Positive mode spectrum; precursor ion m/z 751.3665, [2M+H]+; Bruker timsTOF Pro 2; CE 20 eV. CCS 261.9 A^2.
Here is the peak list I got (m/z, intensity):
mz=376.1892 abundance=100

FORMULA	C20H21N7O
RDBE	14
